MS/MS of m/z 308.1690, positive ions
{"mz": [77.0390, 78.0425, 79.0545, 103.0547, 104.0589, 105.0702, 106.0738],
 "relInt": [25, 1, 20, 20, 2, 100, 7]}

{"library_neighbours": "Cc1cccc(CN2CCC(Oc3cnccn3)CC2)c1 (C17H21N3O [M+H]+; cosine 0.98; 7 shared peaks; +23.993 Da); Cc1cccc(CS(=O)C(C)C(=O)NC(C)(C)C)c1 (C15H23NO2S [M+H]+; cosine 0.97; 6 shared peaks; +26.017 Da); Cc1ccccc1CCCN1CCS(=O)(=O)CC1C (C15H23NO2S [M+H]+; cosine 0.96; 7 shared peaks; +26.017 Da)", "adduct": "[M+H]+", "formula": "C17H25NO2S", "fragments": "105.0702 C8H9+; 103.0547 C8H7+; 79.0545 C6H7+; 77.0390 C6H5+", "groups": "amide; benzene ring", "smiles": "Cc1ccccc1CS(=O)C(C)C(=O)NC1CCCCC1", "instrument": "Bruker timsTOF Pro 2", "collision_energy": "60 eV", "ccs": "173.6"}
